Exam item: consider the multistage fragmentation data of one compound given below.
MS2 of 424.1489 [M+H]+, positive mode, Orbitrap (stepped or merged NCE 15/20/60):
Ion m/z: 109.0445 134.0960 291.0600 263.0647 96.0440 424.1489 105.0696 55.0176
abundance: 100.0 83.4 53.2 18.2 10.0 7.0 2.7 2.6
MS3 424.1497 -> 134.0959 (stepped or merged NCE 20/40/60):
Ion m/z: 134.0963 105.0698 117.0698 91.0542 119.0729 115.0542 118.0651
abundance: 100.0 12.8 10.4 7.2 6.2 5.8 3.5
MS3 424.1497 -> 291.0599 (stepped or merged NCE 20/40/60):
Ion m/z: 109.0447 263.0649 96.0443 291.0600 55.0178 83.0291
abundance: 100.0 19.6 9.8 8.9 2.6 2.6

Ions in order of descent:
C23H23FN3O2S+ -(C14H11FN2O2S)-> C9H12N+
C23H23FN3O2S+ -(C9H11N)-> C14H12FN2O2S+
1. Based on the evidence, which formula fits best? C23H22FN3O2S
2. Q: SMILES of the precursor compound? Cc1[nH]c(SCc2ccccc2F)nc(=O)c1CC(=O)N1CCc2ccccc2C1
